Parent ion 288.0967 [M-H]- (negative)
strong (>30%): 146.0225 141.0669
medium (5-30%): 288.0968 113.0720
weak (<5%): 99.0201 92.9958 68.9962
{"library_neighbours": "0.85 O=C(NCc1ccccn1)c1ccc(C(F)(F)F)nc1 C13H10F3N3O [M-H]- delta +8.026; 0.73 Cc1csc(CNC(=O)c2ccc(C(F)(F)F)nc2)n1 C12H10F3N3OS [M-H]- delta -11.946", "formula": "C12H14F3N3O2", "fragments": "146.0225 C6H3F3N-, 141.0669 C6H9N2O2-, 113.0720 C5H9N2O-", "groups": "amide; pyridine; trifluoromethyl", "smiles": "CC(C)NC(=O)CNC(=O)c1cccnc1C(F)(F)F", "instrument": "Bruker timsTOF Pro 2", "collision_energy": "20/40/60 eV combined", "ccs": "160.7"}
